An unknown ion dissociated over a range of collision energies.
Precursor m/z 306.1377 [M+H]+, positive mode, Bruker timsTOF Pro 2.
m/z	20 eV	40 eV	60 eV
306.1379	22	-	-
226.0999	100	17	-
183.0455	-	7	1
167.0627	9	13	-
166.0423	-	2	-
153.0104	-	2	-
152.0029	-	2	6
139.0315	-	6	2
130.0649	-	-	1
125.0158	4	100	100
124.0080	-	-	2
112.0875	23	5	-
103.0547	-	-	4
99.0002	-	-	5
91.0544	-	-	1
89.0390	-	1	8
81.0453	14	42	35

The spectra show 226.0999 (C12H17ClNO+) as the strongest signal at low energy, with 125.0158 (C7H6Cl+) taking its place at high energy.
Fragment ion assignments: 226.0999 C12H17ClNO+; 167.0627 C10H12Cl+; 125.0158 C7H6Cl+; 112.0875 C5H10N3+; 81.0453 C4H5N2+. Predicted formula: C16H20ClN3O. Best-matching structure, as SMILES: CC(C)C(C(=O)N(C)Cc1c[nH]cn1)c1cccc(Cl)c1. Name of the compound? 2-(3-chlorophenyl)-N-[(1H-imidazol-4-yl)methyl]-N,3-dimethylbutanamide.
